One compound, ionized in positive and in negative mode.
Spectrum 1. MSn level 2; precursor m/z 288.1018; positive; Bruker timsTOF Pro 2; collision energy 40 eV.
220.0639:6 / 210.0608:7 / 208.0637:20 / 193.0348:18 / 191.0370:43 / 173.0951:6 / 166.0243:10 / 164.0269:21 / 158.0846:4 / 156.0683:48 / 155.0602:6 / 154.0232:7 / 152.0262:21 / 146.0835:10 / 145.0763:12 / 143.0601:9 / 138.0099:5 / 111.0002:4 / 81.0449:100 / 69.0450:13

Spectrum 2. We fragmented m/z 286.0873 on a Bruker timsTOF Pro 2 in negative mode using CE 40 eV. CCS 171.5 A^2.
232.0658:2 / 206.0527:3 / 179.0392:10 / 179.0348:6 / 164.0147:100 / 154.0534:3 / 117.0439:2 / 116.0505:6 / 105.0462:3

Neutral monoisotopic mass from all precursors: 287.0945 from 288.1018 as [M+H]+; 287.0946 from 286.0873 as [M-H]-.
1. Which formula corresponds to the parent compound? C14H14ClN5
2. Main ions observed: from the [M-H]- precursor, 179.0392 C9H8ClN2-
3. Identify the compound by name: 1-(3-chlorophenyl)-N-[(1H-imidazol-2-yl)methyl]-5-methyl-1H-pyrazol-4-amine
4. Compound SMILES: Cc1c(NCc2ncc[nH]2)cnn1-c1cccc(Cl)c1
